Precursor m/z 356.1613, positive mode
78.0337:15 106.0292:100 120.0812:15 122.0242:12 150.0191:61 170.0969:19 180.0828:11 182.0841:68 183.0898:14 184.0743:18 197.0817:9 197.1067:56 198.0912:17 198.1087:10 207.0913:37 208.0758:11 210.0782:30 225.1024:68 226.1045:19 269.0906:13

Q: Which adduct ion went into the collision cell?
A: [M+H]+
Q: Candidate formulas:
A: C12H21N9O2S (+0.4 ppm), C19H21N3O4 (+2.3 ppm), C16H25N3O4S (-7.2 ppm), C15H17N9O2 (+9.9 ppm); 58 CHNOPSFCl formulas within 10 ppm
Q: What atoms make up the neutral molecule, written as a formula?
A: C19H21N3O4
Q: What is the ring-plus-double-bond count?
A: 11
Q: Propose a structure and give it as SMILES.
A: c1cc(CN2CCOCC2)cc(NC(=O)c2ccc(C(=O)O)nc2)c1C
Q: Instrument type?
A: Bruker timsTOF Pro 2
Q: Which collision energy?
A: 40 eV
Q: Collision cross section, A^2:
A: 192.6
